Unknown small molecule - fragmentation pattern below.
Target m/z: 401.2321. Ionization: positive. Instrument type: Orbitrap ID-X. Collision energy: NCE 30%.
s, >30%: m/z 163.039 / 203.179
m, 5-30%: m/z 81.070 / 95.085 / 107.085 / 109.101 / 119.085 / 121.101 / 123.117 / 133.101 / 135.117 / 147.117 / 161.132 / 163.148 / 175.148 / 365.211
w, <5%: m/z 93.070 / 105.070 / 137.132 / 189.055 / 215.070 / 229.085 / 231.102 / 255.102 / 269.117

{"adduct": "[M+H]+", "neutral_mass": "400.2250", "precursor_ion": "C24H33O5+", "fragments": "203.179 C15H23+, 163.039 C9H7O3+, 147.117 C11H15+, 135.117 C10H15+, 133.101 C10H13+, 109.101 C8H13+, 107.085 C8H11+, 95.085 C7H11+", "formula": "C24H32O5", "rdbe": "9", "class": "Phenylpropanoids and polyketides / Coumarins and derivatives", "groups": "alcohol, benzene ring", "smiles": "c1cc(=O)oc2cc(OCC3C(C)(O)CCC4C(C)(C)C(O)CCC34C)ccc12", "name": "7-[(2,6-dihydroxy-2,5,5,8a-tetramethyl-3,4,4a,6,7,8-hexahydro-1H-naphthalen-1-yl)methoxy]chromen-2-one", "reported_from": "Ferula assa-foetida, Ferula sinaica, Ferula sinkiangensis, Ferula persica, among others"}
